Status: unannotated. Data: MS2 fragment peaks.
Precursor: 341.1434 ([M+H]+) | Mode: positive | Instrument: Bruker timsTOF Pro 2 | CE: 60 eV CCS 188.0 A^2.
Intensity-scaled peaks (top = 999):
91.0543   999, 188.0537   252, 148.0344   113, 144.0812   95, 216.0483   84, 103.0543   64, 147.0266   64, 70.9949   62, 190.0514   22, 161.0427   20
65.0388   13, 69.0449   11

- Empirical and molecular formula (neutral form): C18H20N4OS
- What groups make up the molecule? amide; benzene ring; imidazole; thiazole
- Canonical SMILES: Cc1nc(Cc2ccccc2)sc1C(=O)NC(C)Cn1ccnc1
